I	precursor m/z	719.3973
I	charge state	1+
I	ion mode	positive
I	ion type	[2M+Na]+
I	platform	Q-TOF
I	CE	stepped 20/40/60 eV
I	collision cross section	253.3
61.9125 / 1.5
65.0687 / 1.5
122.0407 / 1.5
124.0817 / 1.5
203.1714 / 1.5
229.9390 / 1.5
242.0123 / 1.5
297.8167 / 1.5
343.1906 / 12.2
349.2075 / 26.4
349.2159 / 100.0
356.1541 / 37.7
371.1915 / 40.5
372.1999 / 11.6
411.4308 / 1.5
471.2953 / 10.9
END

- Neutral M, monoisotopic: 348.2049
- Best-fit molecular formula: C19H28N2O4
- Predicted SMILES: O=C(Nc1cc(NC(=O)C(C)(C)C)ccc1C)C1(OC)CCOCC1
